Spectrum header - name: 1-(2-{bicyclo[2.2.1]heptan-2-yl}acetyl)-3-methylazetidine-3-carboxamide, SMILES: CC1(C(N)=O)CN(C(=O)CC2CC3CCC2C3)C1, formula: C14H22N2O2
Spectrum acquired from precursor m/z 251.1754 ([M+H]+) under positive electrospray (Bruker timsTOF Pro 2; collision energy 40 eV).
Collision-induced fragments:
# > 30 %
67.054 [C5H7+] 86.060 [C4H8NO+] 95.086 [C7H11+] 109.101 [C8H13+] 115.087 [C5H11N2O+]
# 5–30 %
65.039 [C5H5+] 69.034 [C4H5O+] 70.065 [C4H8N+] 81.070 [C6H9+] 98.060 [C5H8NO+]
# ≤ 5 %
79.054 [C6H7+] 93.070 [C7H9+] 107.086 [C8H11+]
